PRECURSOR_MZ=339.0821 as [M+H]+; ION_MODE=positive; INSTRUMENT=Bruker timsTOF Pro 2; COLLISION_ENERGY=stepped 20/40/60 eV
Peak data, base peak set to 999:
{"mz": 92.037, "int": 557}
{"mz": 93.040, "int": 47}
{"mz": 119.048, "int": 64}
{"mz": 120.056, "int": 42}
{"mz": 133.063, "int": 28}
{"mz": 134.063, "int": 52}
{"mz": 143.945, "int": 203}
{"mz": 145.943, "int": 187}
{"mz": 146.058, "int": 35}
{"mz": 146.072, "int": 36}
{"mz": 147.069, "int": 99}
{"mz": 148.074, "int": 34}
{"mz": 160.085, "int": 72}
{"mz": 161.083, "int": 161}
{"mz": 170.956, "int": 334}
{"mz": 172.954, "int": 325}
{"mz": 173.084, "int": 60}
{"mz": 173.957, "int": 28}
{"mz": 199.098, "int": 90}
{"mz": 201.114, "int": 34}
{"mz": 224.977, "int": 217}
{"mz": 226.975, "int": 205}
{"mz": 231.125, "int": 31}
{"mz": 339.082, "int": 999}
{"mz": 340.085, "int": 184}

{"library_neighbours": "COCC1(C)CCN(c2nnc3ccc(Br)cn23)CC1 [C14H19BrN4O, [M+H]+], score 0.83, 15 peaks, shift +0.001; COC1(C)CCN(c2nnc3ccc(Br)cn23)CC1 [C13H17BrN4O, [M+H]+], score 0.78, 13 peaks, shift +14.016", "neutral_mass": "338.0742", "formula": "C14H19BrN4O", "precursor_ion": "C14H20BrN4O+", "fragments": "224.977 C7H6BrN4+; 199.098 C11H11N4+; 173.084 C9H9N4+; 161.083 C8H9N4+; 147.069 C7H7N4+", "groups": "pyridine; piperidine; aryl bromide", "smiles": "CCOC1(C)CCN(c2nnc3ccc(Br)cn23)CC1"}
